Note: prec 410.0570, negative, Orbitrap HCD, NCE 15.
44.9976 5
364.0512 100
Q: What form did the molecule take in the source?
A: [M+HCOO]-
Q: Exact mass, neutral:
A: 365.0585
Q: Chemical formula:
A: C18H17Cl2NO3
Q: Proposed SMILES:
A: CC(C)C(=O)Nc1cccc(C(=O)OCc2ccc(Cl)c(Cl)c2)c1
Q: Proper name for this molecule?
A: 3,4-dichlorobenzyl 3-(isobutyrylamino)benzoate
